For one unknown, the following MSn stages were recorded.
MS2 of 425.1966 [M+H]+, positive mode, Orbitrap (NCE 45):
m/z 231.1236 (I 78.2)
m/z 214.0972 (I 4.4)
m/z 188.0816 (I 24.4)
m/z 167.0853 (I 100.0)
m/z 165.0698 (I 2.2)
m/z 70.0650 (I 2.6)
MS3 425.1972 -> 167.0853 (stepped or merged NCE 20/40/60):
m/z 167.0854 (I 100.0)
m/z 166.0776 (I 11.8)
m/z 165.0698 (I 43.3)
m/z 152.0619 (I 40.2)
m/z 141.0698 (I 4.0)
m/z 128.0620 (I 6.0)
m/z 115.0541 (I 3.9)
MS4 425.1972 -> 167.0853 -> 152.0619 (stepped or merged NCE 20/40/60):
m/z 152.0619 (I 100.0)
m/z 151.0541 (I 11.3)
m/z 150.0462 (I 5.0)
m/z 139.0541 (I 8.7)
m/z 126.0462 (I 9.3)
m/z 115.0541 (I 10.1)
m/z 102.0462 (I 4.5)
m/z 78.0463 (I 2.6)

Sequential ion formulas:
C26H25N4O2+ -(C13H14N4O2)-> C13H11+ -(CH3)-> C12H8+
Formula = C26H24N4O2
Smiles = O=C(C(c1ccccc1)c1ccccc1)N1CCN(c2ccc(-c3ccco3)nn2)CC1
